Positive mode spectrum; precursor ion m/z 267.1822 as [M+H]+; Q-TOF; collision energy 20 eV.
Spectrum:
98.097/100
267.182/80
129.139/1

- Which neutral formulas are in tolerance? C10H23FN4O3 (-1.9 ppm), C13H22N4O2 (+2.4 ppm), C11H27N2O3P (-3.8 ppm), C12H26O6 (+7.5 ppm); 6 CHNOPSFCl formulas within 10 ppm
- Formula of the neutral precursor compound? C13H22N4O2
- Give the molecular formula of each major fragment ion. 98.097 C6H12N+
- Inferred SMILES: CCOc1cc(C(=O)N(C)C2CCCN(C)C2)n[nH]1
